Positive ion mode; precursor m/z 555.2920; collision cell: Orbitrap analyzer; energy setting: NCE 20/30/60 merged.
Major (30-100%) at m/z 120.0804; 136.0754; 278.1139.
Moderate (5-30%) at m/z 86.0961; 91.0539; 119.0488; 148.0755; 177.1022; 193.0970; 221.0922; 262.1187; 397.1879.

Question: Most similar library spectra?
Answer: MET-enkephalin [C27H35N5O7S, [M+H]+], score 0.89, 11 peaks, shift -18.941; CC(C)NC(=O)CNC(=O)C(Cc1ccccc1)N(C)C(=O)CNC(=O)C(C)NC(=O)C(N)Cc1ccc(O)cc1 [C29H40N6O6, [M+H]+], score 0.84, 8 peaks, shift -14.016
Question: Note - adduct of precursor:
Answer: [M+H]+
Question: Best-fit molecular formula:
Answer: C28H38N6O6
Question: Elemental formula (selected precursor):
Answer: C28H39N6O6+
Question: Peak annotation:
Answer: 278.1139 C13H16N3O4+; 136.0754 C8H10NO+; 120.0804 C8H10N+
Question: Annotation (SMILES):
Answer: CC(C)CC(NC(=O)C(Cc1ccccc1)NC(=O)CNC(=O)CNC(=O)C(N)Cc1ccc(O)cc1)C(N)=O
Question: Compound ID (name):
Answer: Leu-Enkephalin amide
